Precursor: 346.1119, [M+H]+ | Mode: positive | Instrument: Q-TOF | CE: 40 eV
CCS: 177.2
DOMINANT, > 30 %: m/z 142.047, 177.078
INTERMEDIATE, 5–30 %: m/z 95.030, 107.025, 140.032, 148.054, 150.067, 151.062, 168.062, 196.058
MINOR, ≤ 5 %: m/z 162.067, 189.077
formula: C16H13F2N5O2
smiles: Cc1noc2ncnc(NC3CCN(c4c(F)cccc4F)C3=O)c12
